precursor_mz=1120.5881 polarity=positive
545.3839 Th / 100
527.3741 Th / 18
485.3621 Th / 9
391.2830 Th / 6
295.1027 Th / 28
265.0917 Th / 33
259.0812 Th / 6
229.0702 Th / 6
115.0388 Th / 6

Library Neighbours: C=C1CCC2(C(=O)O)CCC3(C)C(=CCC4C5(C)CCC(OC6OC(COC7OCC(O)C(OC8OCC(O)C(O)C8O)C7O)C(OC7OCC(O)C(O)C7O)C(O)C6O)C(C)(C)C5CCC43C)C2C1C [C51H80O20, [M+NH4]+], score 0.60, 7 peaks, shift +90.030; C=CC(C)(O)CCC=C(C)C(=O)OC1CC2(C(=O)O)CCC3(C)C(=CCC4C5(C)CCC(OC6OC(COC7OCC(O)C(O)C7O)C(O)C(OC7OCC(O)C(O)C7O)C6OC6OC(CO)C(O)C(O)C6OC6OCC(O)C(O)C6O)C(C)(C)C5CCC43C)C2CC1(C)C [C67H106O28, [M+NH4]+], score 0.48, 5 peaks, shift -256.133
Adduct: [M+NH4]+
Formula: C54H86O23
Class: Triterpenoids
Smiles: C=C(C)C(C)C1OC23CC4(CO2)C(CCC2C5(C)CCC(OC6OCC(O)C(OC7OC(CO)C(O)C(OC8OCC(O)C(O)C8O)C7O)C6OC6OC(CO)C(O)C6O)C(C)(C)C5CCC24C)C3C(C)(O)C1OC(C)=O
Instrument: Orbitrap ID-X
Collision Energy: 15% (normalized)
